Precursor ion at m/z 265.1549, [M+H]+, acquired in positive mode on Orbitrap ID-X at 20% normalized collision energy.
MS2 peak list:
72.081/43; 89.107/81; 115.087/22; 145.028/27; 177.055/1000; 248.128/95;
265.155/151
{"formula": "C14H20N2O3", "fragments": "248.128 C14H18NO3+; 177.055 C10H9O3+; 89.107 C4H13N2+; 72.081 C4H10N+", "diagnostic_ions": "177.055 = feruloyl acylium", "rdbe": "6", "np_class": "Alkaloids; Ornithine alkaloids", "smiles": "c1c(C=CC(=O)NCCCCN)ccc(O)c1OC", "name": "Feruloylputrescine", "reported_from": "Solanum tuberosum, Nicotiana tabacum"}
